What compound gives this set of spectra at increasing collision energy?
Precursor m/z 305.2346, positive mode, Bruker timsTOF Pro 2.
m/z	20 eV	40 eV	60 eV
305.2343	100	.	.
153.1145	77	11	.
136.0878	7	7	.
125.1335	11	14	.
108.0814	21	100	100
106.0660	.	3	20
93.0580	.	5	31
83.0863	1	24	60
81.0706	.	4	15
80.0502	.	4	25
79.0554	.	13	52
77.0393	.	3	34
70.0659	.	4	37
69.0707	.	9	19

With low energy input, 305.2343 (C17H29N4O+) is the prominent product ion; with high energy input, 108.0814 (C7H10N+) is.
Q: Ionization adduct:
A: [M+H]+
Q: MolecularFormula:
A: C17H28N4O
Q: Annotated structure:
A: CC1CC(C(=O)NCc2cn(C3CCC3)nn2)CC(C)(C)C1
